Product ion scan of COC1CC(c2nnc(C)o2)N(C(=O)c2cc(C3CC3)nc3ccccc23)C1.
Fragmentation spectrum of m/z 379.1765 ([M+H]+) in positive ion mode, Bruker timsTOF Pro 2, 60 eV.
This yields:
Strong (over 30%):
167.0737 [C12H9N+] 168.0812 [C12H10N+] 169.0890 [C12H11N+] 235.1234 [C16H15N2+]
Medium (5 to 30%):
128.0499 [C9H6N+] 140.0499 [C10H6N+] 154.0661 [C11H8N+] 166.0658 [C12H8N+] 193.0778 [C13H9N2+] 195.0928 [C13H11N2+] 196.0759 [C13H10NO+] 206.0867 [C14H10N2+] 207.0956 208.1023 [C14H12N2+] 209.1075 [C14H13N2+] 211.0870 [C13H11N2O+] 239.0817 [C14H11N2O2+] 267.1494 [C17H19N2O+]
CCS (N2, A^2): 189.1
